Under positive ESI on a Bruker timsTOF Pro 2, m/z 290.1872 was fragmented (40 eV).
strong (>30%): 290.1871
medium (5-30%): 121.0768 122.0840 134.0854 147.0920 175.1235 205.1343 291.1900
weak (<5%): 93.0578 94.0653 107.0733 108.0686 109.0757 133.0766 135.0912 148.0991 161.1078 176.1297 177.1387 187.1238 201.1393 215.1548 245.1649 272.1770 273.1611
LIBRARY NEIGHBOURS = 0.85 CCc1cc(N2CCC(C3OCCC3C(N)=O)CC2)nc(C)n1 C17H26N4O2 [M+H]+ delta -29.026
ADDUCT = [M+H]+
FORMULA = C16H23N3O2
SMILES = Cc1cc(N2CCC(C3OCCC3C(N)=O)CC2)ccn1
